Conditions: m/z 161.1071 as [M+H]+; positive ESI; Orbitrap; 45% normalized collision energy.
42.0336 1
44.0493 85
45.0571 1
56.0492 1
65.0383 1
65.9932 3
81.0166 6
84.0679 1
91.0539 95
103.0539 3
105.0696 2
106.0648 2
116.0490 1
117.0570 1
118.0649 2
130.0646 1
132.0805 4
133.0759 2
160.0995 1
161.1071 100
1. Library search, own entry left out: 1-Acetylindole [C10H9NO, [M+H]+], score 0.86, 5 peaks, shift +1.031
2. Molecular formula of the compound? C10H12N2
3. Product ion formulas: 132.0805 C9H10N+; 103.0539 C8H7+; 91.0539 C7H7+; 44.0493 C2H6N+
4. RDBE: 6
5. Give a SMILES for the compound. c1ccc(CC2=NCCN2)cc1
6. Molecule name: 2-(phenylmethyl)-4,5-dihydro-1H-imidazol-3-ium
